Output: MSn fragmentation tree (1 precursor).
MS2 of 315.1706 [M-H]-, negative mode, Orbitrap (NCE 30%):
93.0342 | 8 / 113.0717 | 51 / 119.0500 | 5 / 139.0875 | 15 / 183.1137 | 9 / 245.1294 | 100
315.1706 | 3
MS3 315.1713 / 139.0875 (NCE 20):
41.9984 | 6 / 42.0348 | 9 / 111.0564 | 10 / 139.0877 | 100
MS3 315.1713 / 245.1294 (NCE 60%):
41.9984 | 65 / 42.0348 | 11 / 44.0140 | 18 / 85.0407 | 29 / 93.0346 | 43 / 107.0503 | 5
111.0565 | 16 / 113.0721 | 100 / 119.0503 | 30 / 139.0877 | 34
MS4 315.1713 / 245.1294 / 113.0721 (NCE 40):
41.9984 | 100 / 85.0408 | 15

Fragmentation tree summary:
C18H23N2O3-, minus C11H12O2 gives C7H11N2O-
C18H23N2O3-, minus C4H6O gives C14H17N2O2-, minus C9H8O gives C5H9N2O-
1. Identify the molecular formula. C18H24N2O3
2. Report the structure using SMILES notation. CCCC(=O)N1CCCC1C(=O)NC1COc2ccccc2C1
